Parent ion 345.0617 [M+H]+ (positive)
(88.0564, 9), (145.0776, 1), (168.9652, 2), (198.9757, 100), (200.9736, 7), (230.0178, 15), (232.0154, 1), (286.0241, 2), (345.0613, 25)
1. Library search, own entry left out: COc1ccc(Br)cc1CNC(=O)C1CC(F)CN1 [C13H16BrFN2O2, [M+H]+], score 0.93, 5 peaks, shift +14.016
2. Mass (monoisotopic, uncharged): 344.0536
3. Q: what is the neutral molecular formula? C14H18BrFN2O2
4. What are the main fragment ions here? 230.0178 C9H13BrNO+; 198.9757 C8H8BrO+; 88.0564 C4H7FN+
5. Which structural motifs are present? amide; methoxy; secondary amine; benzene ring; pyrrolidine; aryl bromide
6. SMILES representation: COc1ccc(Br)cc1CN(C)C(=O)C1CC(F)CN1
7. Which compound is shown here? (2R,4S)-N-[(5-bromo-2-methoxyphenyl)methyl]-4-fluoro-N-methylpyrrolidine-2-carboxamide
8. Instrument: Bruker timsTOF Pro 2
9. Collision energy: 20 eV
10. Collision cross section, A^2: 172.9
